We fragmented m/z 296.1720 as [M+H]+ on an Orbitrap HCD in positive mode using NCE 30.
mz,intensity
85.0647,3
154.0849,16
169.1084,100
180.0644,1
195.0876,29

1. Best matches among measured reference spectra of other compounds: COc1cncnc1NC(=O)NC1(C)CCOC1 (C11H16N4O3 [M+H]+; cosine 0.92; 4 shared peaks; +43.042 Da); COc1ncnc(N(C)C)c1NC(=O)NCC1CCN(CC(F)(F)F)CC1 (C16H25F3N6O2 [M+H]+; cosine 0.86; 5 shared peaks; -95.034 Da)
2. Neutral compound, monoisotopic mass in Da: 295.1644
3. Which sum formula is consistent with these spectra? C13H21N5O3
4. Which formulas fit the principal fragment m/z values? 195.0876 C8H11N4O2+; 169.1084 C7H13N4O+; 154.0849 C6H10N4O+
5. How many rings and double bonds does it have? 6
6. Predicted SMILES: COc1ncnc(N(C)C)c1NC(=O)NC1(C)CCOC1
